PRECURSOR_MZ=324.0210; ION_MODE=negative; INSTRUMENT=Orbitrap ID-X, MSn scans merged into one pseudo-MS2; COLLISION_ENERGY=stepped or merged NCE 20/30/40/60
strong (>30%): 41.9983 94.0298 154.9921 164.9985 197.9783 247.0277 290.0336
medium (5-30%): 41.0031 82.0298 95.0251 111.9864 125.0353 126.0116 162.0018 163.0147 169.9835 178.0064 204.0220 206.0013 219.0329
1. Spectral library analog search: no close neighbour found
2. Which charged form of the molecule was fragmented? [M-H]-
3. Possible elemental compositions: C13H12ClN3O3S (-1.6 ppm), C7H11ClF3N3O6 (-1.8 ppm), C8H12ClF4N3O2S (+2.4 ppm), C15H13Cl2NO3 (+3.2 ppm), C14H7N5O3S (+4.0 ppm); 48 CHNOPSFCl formulas within 5 ppm
4. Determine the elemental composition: C13H12ClN3O3S
5. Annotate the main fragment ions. 197.9783 C8H5ClNOS-; 154.9921 C5H3N2O2S-; 41.9983 CNO-
6. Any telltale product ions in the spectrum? 41.9983 = cyanate
7. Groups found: amide, thioether, benzene ring, pyrimidine, aryl chloride
8. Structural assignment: O=C(CSCc1cc(=O)[nH]c(=O)[nH]1)Nc1ccc(Cl)cc1
